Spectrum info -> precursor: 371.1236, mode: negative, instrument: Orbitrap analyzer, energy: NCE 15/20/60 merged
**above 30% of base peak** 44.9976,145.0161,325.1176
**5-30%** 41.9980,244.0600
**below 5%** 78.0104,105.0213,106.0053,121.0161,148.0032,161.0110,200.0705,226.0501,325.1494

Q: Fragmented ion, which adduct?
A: [M+HCOO]-
Q: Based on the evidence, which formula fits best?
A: C18H18N2O4
Q: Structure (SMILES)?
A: CC(C)CNC(=O)c1ccc2c(c1)C(=O)N(Cc1ccco1)C2=O
